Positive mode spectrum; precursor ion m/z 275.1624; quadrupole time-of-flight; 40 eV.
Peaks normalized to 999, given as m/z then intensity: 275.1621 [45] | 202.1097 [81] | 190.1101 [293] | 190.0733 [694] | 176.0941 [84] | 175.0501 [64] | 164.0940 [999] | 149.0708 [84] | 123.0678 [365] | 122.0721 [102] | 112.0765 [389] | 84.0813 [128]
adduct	[M+H]+
neutral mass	274.1542
precursor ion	C13H19N6O+
fragments	190.0733 C8H8N5O+; 164.0940 C7H10N5+; 112.0765 C6H10NO+
diagnostic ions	84.0813 = tetrahydropyridinium (piperidine type)
formula	C13H18N6O
rdbe	8
groups	lactam; aniline nitrogen; pyrimidine
smiles	CCc1cc(NC2CCN(C)C(=O)C2)n2ncnc2n1
